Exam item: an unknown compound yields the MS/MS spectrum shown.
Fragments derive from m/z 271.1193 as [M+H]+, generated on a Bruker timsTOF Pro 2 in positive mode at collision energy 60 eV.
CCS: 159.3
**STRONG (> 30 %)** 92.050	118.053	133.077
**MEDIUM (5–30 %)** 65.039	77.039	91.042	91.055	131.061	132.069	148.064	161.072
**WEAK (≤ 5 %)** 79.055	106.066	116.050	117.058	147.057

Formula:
C14H14N4O2
What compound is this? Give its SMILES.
Cn1c(=O)n(Cc2noc(C3CC3)n2)c2ccccc21
